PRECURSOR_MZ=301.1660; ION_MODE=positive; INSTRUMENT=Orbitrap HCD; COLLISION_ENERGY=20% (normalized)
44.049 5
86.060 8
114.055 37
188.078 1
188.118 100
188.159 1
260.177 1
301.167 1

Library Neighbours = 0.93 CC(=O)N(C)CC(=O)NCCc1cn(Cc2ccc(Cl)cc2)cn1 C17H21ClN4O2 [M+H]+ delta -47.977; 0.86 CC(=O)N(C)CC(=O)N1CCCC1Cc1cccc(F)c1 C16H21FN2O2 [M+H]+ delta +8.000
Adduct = [M+H]+
Formula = C16H20N4O2
Fragments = 188.118 C11H14N3+, 114.055 C5H8NO2+, 86.060 C4H8NO+
Smiles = CC(=O)N(C)CC(=O)N1CCCc2c1ccc1c2ncn1C
